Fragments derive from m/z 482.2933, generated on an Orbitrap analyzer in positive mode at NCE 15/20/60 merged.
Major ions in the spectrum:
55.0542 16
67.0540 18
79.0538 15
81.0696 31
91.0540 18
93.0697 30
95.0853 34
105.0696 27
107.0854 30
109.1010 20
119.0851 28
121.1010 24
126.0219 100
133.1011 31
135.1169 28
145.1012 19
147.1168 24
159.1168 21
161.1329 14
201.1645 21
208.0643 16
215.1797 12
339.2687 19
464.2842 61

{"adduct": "[M+H-H2O]+", "formula": "C26H45NO6S", "smiles": "CC(CCC(=O)NCCS(=O)(=O)O)C1CCC2C3C(O)CC4CC(O)CCC4(C)C3CCC12C", "main_genus": "Homo"}
